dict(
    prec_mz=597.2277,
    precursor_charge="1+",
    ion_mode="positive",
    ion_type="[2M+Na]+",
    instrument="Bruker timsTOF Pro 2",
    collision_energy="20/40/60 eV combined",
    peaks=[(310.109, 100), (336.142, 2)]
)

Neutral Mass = 287.1191
Formula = C13H21NO4S
Fragments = 310.109 C13H21NNaO4S+
Smiles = CCC(CO)NS(=O)(=O)c1cc(OC)c(C)cc1C
